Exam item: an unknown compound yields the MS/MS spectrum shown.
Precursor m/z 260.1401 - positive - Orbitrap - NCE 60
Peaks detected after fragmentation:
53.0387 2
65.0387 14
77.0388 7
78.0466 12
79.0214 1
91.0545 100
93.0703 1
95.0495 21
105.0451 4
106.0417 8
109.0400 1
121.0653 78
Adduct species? [M+H]+. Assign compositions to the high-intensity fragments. 121.0653 C8H9O+, 106.0417 C7H6O+, 95.0495 C6H7O+, 91.0545 C7H7+, 78.0466 C6H6+, 77.0388 C6H5+, 65.0387 C5H5+. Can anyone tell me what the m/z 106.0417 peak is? C7H6O+. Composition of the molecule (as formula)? C14H17N3O2. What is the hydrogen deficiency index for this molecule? 8. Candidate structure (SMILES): COc1cccc(CN(C)C(=O)c2[nH]ncc2C)c1.
